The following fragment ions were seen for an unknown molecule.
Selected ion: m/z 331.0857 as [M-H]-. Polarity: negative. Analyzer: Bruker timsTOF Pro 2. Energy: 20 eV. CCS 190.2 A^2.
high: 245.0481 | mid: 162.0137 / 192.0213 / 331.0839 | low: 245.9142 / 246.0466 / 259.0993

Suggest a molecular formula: C17H17ClN2O3. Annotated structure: CC(CN(C(=O)c1ccc2ccc(Cl)cc2n1)C1CC1)C(=O)O.
